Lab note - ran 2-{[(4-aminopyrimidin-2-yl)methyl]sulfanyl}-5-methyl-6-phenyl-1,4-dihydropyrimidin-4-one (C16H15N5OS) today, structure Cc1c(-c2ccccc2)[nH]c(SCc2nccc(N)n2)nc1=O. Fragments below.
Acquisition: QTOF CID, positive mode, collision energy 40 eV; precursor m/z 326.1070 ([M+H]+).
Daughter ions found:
strong (>30%): 140.0285 [C5H6N3S+] 292.1199 293.1263
medium (5-30%): 117.0707 123.0019 [C5H3N2S+] 134.0593 142.0244 160.0761 187.0875 [C11H11N2O+] 250.1111 264.1244 265.1301 309.0810 [C16H13N4OS+]
weak (<5%): 109.0644 110.0245 125.0712 158.0606 249.1138 258.0702 262.0828
CCS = 173.7
